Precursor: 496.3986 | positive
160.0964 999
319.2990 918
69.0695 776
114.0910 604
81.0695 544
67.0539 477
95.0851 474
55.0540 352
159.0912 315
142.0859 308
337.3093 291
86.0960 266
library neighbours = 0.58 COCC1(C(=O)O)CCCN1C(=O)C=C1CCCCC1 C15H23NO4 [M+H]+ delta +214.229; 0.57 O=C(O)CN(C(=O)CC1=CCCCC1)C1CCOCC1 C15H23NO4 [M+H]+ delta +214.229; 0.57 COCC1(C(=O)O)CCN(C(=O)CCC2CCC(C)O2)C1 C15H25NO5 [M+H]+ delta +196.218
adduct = [M+H]+
neutral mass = 495.3924
formula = C29H53NO5
diagnostic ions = 86.0960 = leucine/isoleucine immonium
class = Amino acids, peptides, and analogues
smiles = CCCCCCCCCCCC(CC1OC(=O)C1CCCCCC)OC(=O)C(CC(C)C)NC=O
name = orlistat
instrument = Orbitrap ID-X
collision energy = NCE 15/20/60 merged
